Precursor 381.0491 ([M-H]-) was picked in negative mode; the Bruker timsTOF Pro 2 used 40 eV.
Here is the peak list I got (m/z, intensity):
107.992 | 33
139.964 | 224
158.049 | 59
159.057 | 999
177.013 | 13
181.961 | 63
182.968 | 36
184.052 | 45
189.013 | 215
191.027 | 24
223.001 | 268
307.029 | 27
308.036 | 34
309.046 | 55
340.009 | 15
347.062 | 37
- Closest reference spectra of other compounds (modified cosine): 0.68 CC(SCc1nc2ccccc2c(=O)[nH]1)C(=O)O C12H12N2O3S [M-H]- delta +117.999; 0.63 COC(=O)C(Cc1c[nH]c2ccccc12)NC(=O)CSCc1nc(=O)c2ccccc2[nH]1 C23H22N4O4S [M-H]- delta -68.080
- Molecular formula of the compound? C18H14N4O2S2
- Which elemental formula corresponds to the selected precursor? C18H13N4O2S2-
- Peak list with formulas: 223.001 C9H7N2OS2-, 189.013 C9H5N2OS-, 181.961 C6H2N2OS2-, 159.057 C9H7N2O-, 158.049 C9H6N2O-
- What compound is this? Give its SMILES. C=CCn1c(SCc2nc3ccccc3c(=O)[nH]2)nc2ccsc2c1=O
- Library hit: 2-({[4-oxo-3-(prop-2-en-1-yl)-3H,4H-thieno[3,2-d]pyrimidin-2-yl]sulfanyl}methyl)-3,4-dihydroquinazolin-4-one
